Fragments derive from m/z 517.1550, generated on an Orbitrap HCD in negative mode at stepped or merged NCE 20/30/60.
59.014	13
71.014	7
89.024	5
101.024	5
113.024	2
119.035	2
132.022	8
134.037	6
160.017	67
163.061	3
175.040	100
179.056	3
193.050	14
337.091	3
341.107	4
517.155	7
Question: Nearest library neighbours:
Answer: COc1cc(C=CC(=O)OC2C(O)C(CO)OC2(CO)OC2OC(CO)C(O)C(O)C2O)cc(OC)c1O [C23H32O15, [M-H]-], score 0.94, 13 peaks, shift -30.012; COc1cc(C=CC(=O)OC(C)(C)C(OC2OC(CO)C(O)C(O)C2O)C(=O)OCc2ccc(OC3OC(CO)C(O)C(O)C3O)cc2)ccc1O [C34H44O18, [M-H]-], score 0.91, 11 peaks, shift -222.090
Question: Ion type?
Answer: [M-H]-
Question: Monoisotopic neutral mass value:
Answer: 518.1636
Question: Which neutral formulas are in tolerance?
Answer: C21H32Cl2N6O3S (-2.1 ppm), C22H30O14 (-2.5 ppm), C15H35ClF3N6O2PS2 (-3.5 ppm), C32H23FN2O4 (-3.7 ppm); 249 CHNOPSFCl formulas within 5 ppm
Question: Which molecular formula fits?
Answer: C22H30O14
Question: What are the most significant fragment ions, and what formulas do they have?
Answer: 193.050 C10H9O4-; 175.040 C10H7O3-; 160.017 C9H4O3-; 134.037 C8H6O2-; 132.022 C8H4O2-; 89.024 C3H5O3-; 71.014 C3H3O2-; 59.014 C2H3O2-
Question: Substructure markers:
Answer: 113.024 = hexuronic-acid or hexose ring fragment; 59.014 = acetate or sugar cross-ring ion
Question: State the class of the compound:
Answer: Phenylpropanoids and polyketides > Cinnamic acids and derivatives > Hydroxycinnamic acids and derivatives
Question: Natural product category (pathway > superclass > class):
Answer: Shikimates and Phenylpropanoids > Phenylpropanoids (C6-C3) > Cinnamic acids and derivatives
Question: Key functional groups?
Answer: ester, phenol, alcohol, methoxy, glycoside, benzene ring
Question: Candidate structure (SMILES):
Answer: COc1cc(C=CC(=O)OC2C(O)C(CO)OC2(CO)OC2OC(CO)C(O)C(O)C2O)ccc1O
Question: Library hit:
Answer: Sibiricose A5
Question: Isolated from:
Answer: Polygala tenuifolia, Polygala sibirica and others
